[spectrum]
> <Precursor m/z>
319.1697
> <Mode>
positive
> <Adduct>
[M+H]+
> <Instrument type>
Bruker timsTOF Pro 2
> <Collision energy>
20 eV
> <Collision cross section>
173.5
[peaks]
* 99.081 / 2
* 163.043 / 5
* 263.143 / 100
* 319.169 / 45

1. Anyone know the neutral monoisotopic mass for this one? 318.1613
2. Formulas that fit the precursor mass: C9H21F3N6O3 (-0.9 ppm), C13H24FN4O2P (+1.0 ppm), C14H26N2O4S (+3.4 ppm), C14H27ClN4S (-6.5 ppm), C15H27O5P (+8.8 ppm); 33 CHNOPSFCl formulas within 10 ppm
3. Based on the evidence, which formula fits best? C14H26N2O4S
4. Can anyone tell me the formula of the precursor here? C14H27N2O4S+
5. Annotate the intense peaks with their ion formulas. 263.143 C11H23N2O3S+; 163.043 C6H11O3S+
6. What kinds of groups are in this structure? amide, sulfonamide
7. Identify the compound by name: 1-{4-[(oxan-4-yl)methanesulfonyl]-1,4-diazepan-1-yl}propan-1-one
8. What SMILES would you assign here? CCC(=O)N1CCCN(S(=O)(=O)CC2CCOCC2)CC1
